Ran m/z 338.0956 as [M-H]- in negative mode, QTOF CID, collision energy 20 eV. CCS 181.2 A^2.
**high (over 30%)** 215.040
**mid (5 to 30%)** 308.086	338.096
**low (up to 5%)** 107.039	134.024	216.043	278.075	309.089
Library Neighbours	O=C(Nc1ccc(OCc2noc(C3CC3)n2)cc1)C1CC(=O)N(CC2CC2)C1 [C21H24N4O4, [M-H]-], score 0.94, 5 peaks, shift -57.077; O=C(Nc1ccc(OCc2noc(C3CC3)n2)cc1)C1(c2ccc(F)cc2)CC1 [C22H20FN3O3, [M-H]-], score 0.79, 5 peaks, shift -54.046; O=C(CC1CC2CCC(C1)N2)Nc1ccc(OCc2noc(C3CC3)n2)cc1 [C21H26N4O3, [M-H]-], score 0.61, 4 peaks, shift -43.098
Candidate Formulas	C15H15F2N3O4 (-0.5 ppm), C16H14ClN7 (+8.7 ppm), C11H21ClF3NO5 (-9.3 ppm); 76 CHNOPSFCl formulas within 10 ppm
Formula	C15H15F2N3O4
Smiles	O=C(Nc1ccc(OCc2noc(C3CC3)n2)cc1)C(F)(F)CO
Name	N-{4-[(5-cyclopropyl-1,2,4-oxadiazol-3-yl)methoxy]phenyl}-2,2-difluoro-3-hydroxypropanamide
